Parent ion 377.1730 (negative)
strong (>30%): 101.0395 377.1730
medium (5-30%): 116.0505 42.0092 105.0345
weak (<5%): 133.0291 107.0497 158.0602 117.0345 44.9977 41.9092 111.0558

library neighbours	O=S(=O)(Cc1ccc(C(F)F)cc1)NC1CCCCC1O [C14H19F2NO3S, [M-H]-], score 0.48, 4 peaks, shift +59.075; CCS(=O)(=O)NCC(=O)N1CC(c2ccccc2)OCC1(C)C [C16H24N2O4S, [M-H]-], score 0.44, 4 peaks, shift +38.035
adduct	[M-H]-
formula	C20H22N6O2
groups	tertiary amine, carbamate, benzene ring, piperazine
smiles	O=C(OCc1ccccc1)N1CCN(C(c2ccccc2)c2nn[nH]n2)CC1
instrument	Orbitrap ID-X, MSn scans merged into one pseudo-MS2
collision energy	NCE 20/40/45/60 merged
